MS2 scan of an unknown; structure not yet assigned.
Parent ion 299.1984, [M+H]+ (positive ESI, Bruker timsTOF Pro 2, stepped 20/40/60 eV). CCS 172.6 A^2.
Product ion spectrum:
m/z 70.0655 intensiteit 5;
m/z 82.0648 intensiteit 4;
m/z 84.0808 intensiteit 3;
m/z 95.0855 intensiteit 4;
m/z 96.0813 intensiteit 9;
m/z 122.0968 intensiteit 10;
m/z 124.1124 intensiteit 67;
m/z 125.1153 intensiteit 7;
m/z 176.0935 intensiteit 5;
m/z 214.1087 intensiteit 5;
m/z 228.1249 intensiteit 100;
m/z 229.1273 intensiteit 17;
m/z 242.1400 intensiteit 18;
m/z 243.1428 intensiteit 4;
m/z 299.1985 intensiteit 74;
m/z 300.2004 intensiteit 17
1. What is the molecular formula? C16H22N6
2. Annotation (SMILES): c1(C)ccn(-c2ccc(NC3CCN(C4CC4)CC3)nn2)n1
